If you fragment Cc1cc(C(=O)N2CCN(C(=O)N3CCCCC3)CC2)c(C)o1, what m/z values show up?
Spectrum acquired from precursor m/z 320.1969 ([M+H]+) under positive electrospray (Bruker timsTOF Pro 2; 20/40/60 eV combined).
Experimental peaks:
- 81.034 | 5.9 "C5H5O+"
- 112.076 | 69.4 "C6H10NO+"
- 123.044 | 100.0 "C7H7O2+"
- 224.140 | 3.5 "C11H18N3O2+"
- 235.108 | 2.3 "C12H15N2O3+"
- 320.197 | 32.8 "C17H26N3O3+"
CCS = 172.1
